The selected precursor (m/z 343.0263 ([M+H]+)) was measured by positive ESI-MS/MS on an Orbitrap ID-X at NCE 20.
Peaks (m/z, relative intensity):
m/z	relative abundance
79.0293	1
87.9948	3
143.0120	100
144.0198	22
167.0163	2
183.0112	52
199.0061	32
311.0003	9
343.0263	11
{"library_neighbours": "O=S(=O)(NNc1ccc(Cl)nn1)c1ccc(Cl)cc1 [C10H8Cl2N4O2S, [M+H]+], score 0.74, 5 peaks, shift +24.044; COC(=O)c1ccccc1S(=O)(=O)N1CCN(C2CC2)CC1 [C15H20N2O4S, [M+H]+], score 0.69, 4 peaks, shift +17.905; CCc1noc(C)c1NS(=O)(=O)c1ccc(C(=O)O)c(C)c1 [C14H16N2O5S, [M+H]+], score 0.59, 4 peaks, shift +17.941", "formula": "C12H11ClN4O4S", "fragments": "311.0003 C11H8ClN4O3S+; 199.0061 C8H7O4S+; 183.0112 C8H7O3S+", "groups": "ester; methoxy; sulfonamide; benzene ring; aryl chloride", "smiles": "COC(=O)c1ccccc1S(=O)(=O)NNc1ccc(Cl)nn1"}
